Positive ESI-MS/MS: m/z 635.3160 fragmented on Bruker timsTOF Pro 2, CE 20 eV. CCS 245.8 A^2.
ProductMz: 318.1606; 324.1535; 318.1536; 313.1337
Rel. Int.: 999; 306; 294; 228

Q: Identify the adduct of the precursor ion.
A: [2M+H]+
Q: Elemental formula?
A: C17H20FN3O2
